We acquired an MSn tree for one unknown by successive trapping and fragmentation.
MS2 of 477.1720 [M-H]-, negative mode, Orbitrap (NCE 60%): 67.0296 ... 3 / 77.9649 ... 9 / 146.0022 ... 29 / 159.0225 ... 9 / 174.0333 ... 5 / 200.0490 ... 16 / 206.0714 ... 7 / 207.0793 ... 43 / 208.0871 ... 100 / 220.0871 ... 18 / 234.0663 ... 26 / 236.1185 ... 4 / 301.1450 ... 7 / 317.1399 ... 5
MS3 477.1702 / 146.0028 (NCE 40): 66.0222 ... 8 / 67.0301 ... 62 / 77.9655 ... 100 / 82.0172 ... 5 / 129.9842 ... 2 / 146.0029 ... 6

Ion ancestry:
C24H25N6O3S-, minus C21H21N3O gives C3H4N3O2S-
{"formula": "C24H26N6O3S", "smiles": "CCn1cnc(S(=O)(=O)N2CCCC(C(=O)Nc3ccc(-c4nc5ccccc5[nH]4)cc3)C2)c1", "name": "N-[4-(1H-1,3-BENZODIAZOL-2-YL)PHENYL]-1-[(1-ETHYL-1H-IMIDAZOL-4-YL)SULFONYL]PIPERIDINE-3-CARBOXAMIDE"}
